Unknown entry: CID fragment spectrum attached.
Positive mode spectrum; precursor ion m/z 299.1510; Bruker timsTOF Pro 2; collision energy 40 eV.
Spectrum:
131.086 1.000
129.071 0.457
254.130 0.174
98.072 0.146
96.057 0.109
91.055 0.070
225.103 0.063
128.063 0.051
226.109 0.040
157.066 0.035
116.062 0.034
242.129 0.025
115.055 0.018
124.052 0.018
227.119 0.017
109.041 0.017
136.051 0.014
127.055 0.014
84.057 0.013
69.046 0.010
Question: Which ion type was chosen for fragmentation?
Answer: [M+H]+
Question: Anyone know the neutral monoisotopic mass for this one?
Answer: 298.1430
Question: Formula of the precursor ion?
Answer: C16H19N4O2+
Question: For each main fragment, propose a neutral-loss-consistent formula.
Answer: 254.130 C15H16N3O+, 131.086 C10H11+, 129.071 C10H9+, 98.072 C4H8N3+, 96.057 C4H6N3+
Question: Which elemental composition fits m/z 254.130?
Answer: C15H16N3O+
Question: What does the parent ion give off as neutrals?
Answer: CH3NO (formamide (or NH3 + CO)) to 254.130
Question: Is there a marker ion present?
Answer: 91.055 = benzyl/tropylium
Question: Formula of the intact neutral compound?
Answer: C16H18N4O2
Question: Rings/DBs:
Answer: 10
Question: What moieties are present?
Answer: amide, benzene ring, pyrazole
Question: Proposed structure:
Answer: NC(=O)Cn1cc(NC(=O)Cc2ccc3c(c2)CCC3)cn1
Question: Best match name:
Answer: N-[1-(carbamoylmethyl)-1H-pyrazol-4-yl]-2-(2,3-dihydro-1H-inden-5-yl)acetamide
